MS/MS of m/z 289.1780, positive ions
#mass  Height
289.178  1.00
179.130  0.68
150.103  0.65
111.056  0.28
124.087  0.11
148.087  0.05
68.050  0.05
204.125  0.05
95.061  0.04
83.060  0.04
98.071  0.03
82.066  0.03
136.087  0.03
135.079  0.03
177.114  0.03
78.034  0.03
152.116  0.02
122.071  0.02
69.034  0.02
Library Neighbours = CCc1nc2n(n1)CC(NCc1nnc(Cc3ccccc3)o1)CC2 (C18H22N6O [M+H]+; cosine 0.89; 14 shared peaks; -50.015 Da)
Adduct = [M+H]+
Formula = C14H20N6O
Fragments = 179.130 C9H15N4+; 150.103 C8H12N3+; 111.056 C5H7N2O+
Smiles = c1(CNC2CCc3nc(CC)nn3C2)nnc(C2CC2)o1
Instrument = Bruker timsTOF Pro 2
Collision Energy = 20/40/60 eV combined
Ccs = 166.1
